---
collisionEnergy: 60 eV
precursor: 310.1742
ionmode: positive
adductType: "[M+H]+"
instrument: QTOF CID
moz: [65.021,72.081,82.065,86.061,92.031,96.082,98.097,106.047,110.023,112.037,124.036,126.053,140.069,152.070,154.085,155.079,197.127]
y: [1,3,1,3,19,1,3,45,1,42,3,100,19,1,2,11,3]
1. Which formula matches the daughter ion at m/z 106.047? C4H6F2N+
2. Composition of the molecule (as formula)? C13H22F3N3O2
3. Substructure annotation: amide, tertiary amine, trifluoromethyl
4. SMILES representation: CC(=O)NC(C)C(=O)N1CCN(CC(F)(F)F)CC(C)C1
